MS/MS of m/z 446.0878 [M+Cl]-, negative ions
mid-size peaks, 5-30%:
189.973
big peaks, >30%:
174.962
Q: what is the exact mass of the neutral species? 411.1184
What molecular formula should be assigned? C19H23ClFN3O2S
Major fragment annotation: 189.973 C6H5ClNO2S-
What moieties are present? tertiary amine, sulfonamide, benzene ring, piperazine, aryl fluoride, aryl chloride
SMILES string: CN1CCN(C(CNS(=O)(=O)c2ccc(Cl)cc2)c2ccc(F)cc2)CC1
Which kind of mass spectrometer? Orbitrap ID-X
Which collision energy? NCE 60%
